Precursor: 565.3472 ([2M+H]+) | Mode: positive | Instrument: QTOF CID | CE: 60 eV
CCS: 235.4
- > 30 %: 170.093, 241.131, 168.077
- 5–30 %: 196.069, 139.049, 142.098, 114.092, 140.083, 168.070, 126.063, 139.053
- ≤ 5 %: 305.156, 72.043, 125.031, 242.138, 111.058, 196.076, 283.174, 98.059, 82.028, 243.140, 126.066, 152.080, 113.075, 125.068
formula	C13H22N4O3
fragments	241.131 C10H17N4O3+; 170.093 C7H12N3O2+; 168.077 C7H10N3O2+
groups	lactam, urea, piperazine
smiles	O=C1NCC2CN(C(=O)N(CC)C(C)C)CCN2C1=O
